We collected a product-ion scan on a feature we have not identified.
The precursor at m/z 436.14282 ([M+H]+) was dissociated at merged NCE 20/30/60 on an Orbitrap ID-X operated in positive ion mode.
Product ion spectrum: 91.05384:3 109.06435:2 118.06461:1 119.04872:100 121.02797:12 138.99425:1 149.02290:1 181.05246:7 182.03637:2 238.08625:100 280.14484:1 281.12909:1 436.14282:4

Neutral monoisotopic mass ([M+H]+): 436.14282 - 1.0073 = 435.1355 Da
Taking C24H22ClN3O3 from the 104 candidates at 5 ppm (+1.3 ppm error, RDBE 15).
Proposed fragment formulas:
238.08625 C15H12NO2+, loss of C9H11ClN2O
181.05246 C9H10ClN2+, loss of C15H13NO3
119.04872 C8H7O+, loss of C16H16ClN3O2
91.05384 C7H7+, loss of C17H16ClN3O3
Taken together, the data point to Cc1ccc(C(=O)Nc2ccc(C(=O)NCCNC(=O)c3ccccc3Cl)cc2)cc1 (C24H22ClN3O3).
